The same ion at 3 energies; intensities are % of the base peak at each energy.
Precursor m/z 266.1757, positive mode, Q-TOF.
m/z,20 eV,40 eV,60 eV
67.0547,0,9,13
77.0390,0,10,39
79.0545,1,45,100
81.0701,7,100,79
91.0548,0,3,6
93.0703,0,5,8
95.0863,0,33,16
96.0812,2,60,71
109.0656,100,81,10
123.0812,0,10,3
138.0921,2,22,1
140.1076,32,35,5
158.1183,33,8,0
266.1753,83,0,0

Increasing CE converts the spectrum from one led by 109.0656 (C7H9O+) to one led by 79.0545 (C6H7+).
ADDUCT	[M+H]+
FRAGMENTS	158.1183 C8H16NO2+, 140.1076 C8H14NO+, 138.0921 C8H12NO+, 123.0812 C8H11O+, 109.0656 C7H9O+, 96.0812 C6H10N+, 95.0863 C7H11+, 81.0701 C6H9+
FORMULA	C15H23NO3
SMILES	O=C(O)CCC1CCCN(C(=O)C2C3CCCC32)C1
NAME	3-(1-{bicyclo[3.1.0]hexane-6-carbonyl}piperidin-3-yl)propanoic acid
